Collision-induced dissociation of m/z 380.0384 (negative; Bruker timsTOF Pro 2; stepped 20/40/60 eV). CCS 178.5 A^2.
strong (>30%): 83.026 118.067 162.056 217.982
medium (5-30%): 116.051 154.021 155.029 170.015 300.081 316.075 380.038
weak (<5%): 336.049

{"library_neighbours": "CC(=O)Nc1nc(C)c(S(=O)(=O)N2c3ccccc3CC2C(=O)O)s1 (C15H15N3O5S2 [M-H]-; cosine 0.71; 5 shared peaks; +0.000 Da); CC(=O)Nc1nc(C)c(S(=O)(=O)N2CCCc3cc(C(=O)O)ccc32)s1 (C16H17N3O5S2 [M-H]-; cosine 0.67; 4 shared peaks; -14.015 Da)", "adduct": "[M-H]-", "candidate_formulas": "C15H15N3O5S2 (+1.0 ppm), C14H13FN5O3PS (-1.0 ppm), C19H10F2N3O2P (-5.8 ppm), C9H11F4N3O9 (+6.7 ppm), C17H17FNO2PS2 (+9.0 ppm); 168 CHNOPSFCl formulas within 10 ppm", "formula": "C15H15N3O5S2", "fragments": "217.982 C6H6N2O3S2-, 162.056 C9H8NO2-, 155.029 C6H7N2OS-, 154.021 C6H6N2OS-, 118.067 C8H8N-, 116.051 C8H6N-", "smiles": "CC(=O)Nc1nc(C)c(S(=O)(=O)N2CCc3cccc(C(=O)O)c32)s1"}
